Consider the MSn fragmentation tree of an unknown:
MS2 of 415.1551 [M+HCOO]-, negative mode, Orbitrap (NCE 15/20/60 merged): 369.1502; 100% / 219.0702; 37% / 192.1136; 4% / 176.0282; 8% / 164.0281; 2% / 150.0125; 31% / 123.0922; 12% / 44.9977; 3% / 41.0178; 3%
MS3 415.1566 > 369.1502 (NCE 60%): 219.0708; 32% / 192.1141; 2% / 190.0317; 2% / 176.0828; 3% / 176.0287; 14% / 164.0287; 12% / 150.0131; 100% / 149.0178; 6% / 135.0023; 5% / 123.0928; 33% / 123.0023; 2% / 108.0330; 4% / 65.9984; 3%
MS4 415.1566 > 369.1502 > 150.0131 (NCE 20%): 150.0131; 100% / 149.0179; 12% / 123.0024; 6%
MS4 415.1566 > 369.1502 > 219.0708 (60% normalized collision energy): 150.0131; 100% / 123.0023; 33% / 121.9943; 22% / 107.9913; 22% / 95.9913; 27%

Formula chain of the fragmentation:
C19H23N6O3S- -(CH2O2)-> C18H21N6OS- -(C12H17N3O)-> C6H4N3S-
C19H23N6O3S- -(CH2O2)-> C18H21N6OS- -(C8H10N2O)-> C10H11N4S-
Which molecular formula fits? C18H22N6OS
Molecular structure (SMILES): CC(C)(C)c1[nH]ncc1C(=O)N1CCN(c2ncnc3sccc23)CC1
